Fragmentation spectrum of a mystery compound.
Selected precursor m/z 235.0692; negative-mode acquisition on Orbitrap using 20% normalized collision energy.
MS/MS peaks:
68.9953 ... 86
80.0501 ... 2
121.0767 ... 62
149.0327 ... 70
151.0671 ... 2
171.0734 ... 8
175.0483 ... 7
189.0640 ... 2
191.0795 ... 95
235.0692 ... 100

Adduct [M-H]- -> M = 235.0692 + 1.0073 = 236.0765 Da
5 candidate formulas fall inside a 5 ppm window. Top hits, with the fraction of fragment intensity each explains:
C7H16N4OS2 -0.3 ppm, 22%
C14H14ClF -1.4 ppm, 0%
C12H10F2N2O +1.5 ppm, 22%
C7H8N8O2 -2.3 ppm, 53%
C9H11F3N2O2 -3.3 ppm, 100%
The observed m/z 68.9953 matches CF3-, which is contained in C9H11F3N2O2 and absent from C7H8N8O2.
Highest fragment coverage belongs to C9H11F3N2O2, which deviates by -3.3 ppm and has RDBE 4.
Interpreting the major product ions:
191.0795 C8H10F3N2-, loss of carbon dioxide (CO2)
171.0734 C8H9F2N2-, loss of CHFO2
149.0327 C5H4F3N2-, loss of C4H6O2
121.0767 C7H9N2-, loss of C2HF3O2
68.9953 CF3-, loss of C8H10N2O2
ID: Cc1cn(C(C)(C)C(=O)O)nc1C(F)(F)F  FORMULA: C9H11F3N2O2
